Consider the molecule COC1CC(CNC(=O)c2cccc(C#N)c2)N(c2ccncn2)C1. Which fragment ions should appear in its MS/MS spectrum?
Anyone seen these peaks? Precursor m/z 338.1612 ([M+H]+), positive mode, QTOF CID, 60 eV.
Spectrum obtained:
-----
{160.0876, 20}
{137.0586, 33}
{130.0407, 15}
{130.0290, 74}
{120.0563, 100}
{108.0561, 38}
{102.0342, 73}
{80.0374, 23}
-----
Collision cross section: 185.6
